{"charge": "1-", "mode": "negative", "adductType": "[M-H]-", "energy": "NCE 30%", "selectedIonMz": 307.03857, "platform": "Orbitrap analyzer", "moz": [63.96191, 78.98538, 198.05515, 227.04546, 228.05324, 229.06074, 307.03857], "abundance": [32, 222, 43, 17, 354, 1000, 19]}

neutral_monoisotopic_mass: 308.0467. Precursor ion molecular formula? C13H11N2O5S-. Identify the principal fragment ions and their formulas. 229.06074 C12H9N2O3-, 228.05324 C12H8N2O3-, 78.98538 CH3O2S-. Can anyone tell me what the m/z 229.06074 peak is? C12H9N2O3-. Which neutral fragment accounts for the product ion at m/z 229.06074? CH2O2S. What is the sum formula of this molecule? C13H12N2O5S. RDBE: 9. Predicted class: Benzenoids > Benzene and substituted derivatives > Diphenylethers. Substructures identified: aniline nitrogen, nitro, sulfonamide, benzene ring. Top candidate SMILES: CS(=O)(=O)Nc1ccc([N+](=O)[O-])cc1Oc1ccccc1. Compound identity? nimesulide.
